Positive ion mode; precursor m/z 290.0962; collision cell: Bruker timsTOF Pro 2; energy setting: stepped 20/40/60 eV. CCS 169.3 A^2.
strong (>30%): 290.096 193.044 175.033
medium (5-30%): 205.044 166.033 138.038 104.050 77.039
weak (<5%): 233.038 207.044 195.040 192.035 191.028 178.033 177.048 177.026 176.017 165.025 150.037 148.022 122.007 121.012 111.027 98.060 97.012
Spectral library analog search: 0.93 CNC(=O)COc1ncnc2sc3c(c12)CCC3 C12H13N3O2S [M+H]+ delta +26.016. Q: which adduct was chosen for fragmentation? [M+H]+. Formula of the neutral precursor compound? C14H15N3O2S. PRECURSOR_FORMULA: C14H16N3O2S+. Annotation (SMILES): C=CCNC(=O)COc1ncnc2sc3c(c12)CCC3.
